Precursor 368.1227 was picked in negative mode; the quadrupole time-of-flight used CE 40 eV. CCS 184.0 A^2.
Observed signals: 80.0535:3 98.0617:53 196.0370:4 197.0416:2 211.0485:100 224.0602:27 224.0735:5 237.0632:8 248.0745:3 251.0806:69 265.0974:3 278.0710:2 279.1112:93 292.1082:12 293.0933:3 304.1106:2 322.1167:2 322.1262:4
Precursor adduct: [M+HCOO]-
What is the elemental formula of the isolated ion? C17H17F3N3O3-
Label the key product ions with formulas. 279.1112 C15H14F3N2-; 251.0806 C13H10F3N2-; 237.0632 C12H8F3N2-; 211.0485 C10H6F3N2-; 98.0617 C5H8NO-
Deduce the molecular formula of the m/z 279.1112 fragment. C15H14F3N2-
What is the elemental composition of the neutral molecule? C16H16F3N3O
How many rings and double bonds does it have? 9
Which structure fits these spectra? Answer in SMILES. CC1CN(c2ccnc3cc(C(F)(F)F)ccc23)CC1C(N)=O
